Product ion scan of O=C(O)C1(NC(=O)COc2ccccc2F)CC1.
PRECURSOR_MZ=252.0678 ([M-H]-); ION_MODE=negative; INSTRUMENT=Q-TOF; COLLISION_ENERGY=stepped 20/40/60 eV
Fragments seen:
+++ (> 30 %): 111.025 [C6H4FO-] | ++ (5–30 %): 140.036,112.041,110.025 [C5H4NO2-] | + (≤ 5 %): 160.076 [C10H10NO-],148.040 [C8H6NO2-],118.032
